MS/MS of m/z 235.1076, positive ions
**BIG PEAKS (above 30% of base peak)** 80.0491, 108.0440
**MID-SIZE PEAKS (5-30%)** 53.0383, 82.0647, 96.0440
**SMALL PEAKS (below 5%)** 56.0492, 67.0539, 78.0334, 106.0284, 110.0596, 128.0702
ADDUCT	[M+H]+
CANDIDATE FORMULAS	C12H14N2O3 (-0.5 ppm), C7H15ClN6O (+3.1 ppm), C6H15N6O2P (+3.9 ppm); 4 CHNOPSFCl formulas within 5 ppm
FORMULA	C12H14N2O3
RDBE	7
SMILES	O=C(O)C1CCN(C(=O)c2cccnc2)CC1
INSTRUMENT	Orbitrap ID-X
COLLISION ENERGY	NCE 60%
